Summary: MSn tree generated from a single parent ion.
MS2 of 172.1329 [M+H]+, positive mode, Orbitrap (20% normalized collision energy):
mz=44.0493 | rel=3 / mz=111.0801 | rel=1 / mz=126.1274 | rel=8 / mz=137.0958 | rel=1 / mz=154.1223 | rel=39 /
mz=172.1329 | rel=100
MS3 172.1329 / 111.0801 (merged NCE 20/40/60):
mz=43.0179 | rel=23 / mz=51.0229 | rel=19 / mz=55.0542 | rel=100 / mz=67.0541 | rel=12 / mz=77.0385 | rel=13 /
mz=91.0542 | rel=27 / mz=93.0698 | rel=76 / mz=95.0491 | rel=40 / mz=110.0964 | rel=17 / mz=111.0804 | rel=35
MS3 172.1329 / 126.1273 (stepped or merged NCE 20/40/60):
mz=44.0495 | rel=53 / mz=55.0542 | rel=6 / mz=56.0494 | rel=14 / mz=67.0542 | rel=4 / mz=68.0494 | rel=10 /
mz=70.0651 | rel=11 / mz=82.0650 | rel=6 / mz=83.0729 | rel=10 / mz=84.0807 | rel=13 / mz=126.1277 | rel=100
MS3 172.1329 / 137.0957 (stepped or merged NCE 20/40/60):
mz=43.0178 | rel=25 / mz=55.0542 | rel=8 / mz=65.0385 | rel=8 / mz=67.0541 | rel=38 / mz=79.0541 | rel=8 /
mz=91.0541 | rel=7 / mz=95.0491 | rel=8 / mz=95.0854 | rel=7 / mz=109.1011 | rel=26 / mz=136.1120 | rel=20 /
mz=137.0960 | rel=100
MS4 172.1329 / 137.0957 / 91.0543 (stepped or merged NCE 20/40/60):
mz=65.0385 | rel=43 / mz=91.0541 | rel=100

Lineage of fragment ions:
C9H18NO2+, minus C2H7NO gives C7H11O+
C9H18NO2+, minus CH2O2 gives C8H16N+
C9H18NO2+, minus H5NO gives C9H13O+, minus C2H6O gives C7H7+
Neutral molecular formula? C9H17NO2. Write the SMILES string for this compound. CC(C)(C(=O)O)C1CCCNC1.
